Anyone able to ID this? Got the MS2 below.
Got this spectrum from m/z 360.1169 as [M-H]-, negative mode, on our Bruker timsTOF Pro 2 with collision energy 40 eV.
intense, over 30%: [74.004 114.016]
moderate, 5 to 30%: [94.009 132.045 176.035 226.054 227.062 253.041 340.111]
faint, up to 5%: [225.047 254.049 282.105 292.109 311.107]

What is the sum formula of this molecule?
C18H17F2N3O3
Predicted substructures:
amide; benzene ring; pyridine; morpholine; aryl fluoride
Common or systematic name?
3,5-difluoro-N-[4-methyl-3-(morpholine-4-carbonyl)phenyl]pyridine-2-carboxamide
Annotated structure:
Cc1ccc(NC(=O)c2ncc(F)cc2F)cc1C(=O)N1CCOCC1
